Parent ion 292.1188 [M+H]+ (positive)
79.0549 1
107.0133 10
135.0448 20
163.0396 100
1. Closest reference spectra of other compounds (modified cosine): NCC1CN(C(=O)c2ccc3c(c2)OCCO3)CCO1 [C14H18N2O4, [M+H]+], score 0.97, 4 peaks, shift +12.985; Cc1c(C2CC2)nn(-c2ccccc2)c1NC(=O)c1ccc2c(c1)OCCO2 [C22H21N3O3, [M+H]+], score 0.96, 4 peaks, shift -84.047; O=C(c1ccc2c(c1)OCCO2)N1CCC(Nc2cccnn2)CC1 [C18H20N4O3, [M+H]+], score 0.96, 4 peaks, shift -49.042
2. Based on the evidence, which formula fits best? C15H17NO5
3. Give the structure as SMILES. O=C(NC1CCCC1C(=O)O)c1ccc2c(c1)OCCO2
4. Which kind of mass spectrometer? Bruker timsTOF Pro 2
5. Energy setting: 40 eV
6. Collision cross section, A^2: 165.8
